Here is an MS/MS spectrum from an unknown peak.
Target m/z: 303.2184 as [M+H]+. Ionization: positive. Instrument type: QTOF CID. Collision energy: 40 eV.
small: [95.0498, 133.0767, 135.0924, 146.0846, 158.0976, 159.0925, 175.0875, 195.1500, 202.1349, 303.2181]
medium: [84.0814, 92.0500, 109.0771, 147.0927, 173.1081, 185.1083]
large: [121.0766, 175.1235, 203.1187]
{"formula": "C17H26N4O", "smiles": "Cc1ccc(N2CCC(C(=O)N3CCCC(N)C3)CC2)nc1"}
